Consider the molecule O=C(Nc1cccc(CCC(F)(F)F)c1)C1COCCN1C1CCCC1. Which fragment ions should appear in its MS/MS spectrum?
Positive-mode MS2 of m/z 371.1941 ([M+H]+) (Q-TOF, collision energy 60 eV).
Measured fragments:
tall	86.0606
medium	154.1234
short	69.0710
CCS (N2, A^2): 178.2
